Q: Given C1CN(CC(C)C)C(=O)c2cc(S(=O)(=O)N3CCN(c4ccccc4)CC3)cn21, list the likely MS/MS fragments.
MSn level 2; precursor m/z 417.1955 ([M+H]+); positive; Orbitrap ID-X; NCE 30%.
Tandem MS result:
417.1953 (I=25) (C21H29N4O3S+)
255.0798 (I=6) (C11H15N2O3S+)
225.0692 (I=3) (C10H13N2O2S+)
162.1150 (I=100) (C10H14N2+)
161.1072 (I=46) (C10H13N2+)
120.0806 (I=39) (C8H10N+)
